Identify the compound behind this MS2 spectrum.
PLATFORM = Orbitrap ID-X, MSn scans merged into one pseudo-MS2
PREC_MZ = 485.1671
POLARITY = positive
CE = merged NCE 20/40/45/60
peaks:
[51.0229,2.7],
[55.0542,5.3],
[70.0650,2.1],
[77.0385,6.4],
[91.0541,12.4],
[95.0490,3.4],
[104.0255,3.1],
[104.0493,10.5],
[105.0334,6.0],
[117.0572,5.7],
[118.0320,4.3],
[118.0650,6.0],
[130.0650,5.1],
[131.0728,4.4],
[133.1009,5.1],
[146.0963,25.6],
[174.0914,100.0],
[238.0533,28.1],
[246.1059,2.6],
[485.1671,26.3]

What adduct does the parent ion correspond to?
[M+H]+
Exact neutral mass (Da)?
484.1603
Fragment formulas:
238.0533 C11H12NO3S+; 174.0914 C11H12NO+; 146.0963 C10H12N+
Looking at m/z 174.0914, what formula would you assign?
C11H12NO+
Proposed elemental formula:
C24H28N4O3S2
What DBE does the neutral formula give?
13
Which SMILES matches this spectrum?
Cc1ccc(C)c2sc(N3CCN(C(=O)c4ccc(S(=O)(=O)N5CCCC5)cc4)CC3)nc12
